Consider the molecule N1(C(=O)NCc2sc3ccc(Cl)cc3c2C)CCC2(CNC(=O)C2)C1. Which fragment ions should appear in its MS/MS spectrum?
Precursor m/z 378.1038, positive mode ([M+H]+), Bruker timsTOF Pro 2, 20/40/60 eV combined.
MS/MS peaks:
>30%	113.071 [C5H9N2O+] 167.082 [C8H11N2O2+] 196.108 [C9H14N3O2+]
5-30%	96.081 [C6H10N+] 124.076 [C7H10NO+] 160.035 [C10H8S+] 195.003 [C10H8ClS+]
<5%	81.070 [C6H9+] 82.065 [C5H8N+] 125.071 [C6H9N2O+] 149.072 [C8H9N2O+]
